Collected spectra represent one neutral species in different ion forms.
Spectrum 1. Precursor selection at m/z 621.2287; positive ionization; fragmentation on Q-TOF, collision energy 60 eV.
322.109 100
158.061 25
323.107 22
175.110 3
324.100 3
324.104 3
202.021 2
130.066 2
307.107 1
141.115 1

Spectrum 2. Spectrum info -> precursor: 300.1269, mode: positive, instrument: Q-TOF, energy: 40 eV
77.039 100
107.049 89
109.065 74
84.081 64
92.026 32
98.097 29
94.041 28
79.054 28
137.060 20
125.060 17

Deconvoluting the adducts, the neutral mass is 299.1197 from 621.2287 as [2M+Na]+; 299.1196 from 300.1269 as [M+H]+.
1. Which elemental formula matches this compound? C14H21NO4S
2. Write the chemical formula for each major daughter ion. from the [M+H]+ precursor, 109.065 C7H9O+, 107.049 C7H7O+, 92.026 C6H4O+, 84.081 C5H10N+, 77.039 C6H5+
3. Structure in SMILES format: COc1ccc(OC)c(S(=O)(=O)N2CCCCC2C)c1
